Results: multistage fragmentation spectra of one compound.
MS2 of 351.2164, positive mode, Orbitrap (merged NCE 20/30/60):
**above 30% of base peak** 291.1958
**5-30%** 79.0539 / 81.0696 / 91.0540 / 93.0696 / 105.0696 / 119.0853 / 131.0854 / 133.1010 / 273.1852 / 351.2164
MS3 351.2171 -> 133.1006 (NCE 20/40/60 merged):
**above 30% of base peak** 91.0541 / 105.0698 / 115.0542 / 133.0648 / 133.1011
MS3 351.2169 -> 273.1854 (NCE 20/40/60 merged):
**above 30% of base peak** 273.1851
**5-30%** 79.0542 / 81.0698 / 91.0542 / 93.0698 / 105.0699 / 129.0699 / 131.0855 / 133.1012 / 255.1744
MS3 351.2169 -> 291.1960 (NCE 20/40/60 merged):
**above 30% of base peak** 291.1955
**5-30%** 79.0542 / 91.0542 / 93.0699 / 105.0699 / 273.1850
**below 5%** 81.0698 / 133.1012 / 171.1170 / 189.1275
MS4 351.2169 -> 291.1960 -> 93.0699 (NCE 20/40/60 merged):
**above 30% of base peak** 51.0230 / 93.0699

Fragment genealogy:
C20H31O5+ -(C10H18O5)-> C10H13+
C20H31O5+ -(C2H6O3)-> C18H25O2+
C20H31O5+ -(C2H4O2)-> C18H27O3+ -(C11H18O3)-> C7H9+
{"adduct": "[M+H]+", "formula": "C20H30O5", "class": "Fatty Acyls / Fatty acids and conjugates", "smiles": "CCC=CCC1=C(CCCCC(CCC(=O)O)OC(C)=O)CCC1=O"}
